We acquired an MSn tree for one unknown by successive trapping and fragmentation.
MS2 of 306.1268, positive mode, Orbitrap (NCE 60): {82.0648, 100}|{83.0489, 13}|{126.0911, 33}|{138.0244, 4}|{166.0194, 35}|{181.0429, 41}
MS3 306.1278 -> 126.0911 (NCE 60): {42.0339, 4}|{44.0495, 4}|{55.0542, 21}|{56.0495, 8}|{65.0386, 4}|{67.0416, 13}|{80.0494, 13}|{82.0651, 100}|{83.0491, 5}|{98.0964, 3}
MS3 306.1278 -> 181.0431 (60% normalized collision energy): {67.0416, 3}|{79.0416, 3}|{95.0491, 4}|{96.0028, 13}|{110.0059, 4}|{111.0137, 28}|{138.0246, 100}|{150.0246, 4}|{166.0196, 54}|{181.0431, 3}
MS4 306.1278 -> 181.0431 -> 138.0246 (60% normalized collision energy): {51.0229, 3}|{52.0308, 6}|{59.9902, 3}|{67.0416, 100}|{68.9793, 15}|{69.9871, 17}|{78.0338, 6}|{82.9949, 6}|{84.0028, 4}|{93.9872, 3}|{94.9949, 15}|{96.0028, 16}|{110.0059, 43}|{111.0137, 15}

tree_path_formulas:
C15H20N3O2S+ -(C8H8N2OS)-> C7H12NO+
C15H20N3O2S+ -(C7H11NO)-> C8H9N2OS+ -(C2H3O)-> C6H6N2S+
{"adduct": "[M+H]+", "formula": "C15H19N3O2S", "smiles": "COc1ccc2nc(NC(=O)CC3CCNCC3)sc2c1", "name": "N-(6-methoxy-1,3-benzothiazol-2-yl)-2-(piperidin-4-yl)acetamide"}
